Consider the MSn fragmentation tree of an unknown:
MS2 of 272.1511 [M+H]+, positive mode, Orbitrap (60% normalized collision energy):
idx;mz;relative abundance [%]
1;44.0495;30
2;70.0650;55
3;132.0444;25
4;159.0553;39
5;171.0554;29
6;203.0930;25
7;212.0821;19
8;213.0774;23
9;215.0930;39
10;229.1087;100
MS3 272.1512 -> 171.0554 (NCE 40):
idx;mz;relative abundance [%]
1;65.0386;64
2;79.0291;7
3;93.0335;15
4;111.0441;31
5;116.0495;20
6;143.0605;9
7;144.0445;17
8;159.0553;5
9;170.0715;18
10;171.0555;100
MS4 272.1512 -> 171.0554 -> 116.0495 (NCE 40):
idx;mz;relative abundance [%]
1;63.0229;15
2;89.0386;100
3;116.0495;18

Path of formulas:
C14H18N5O+ -(C4H11N3)-> C10H7N2O+ -(C2HNO)-> C8H6N+
formula: C14H17N5O
smiles: C1CN(c2cc(-c3ccccc3O)nnc2N)CCN1
name: SMARCA-BD ligand 1 for Protac
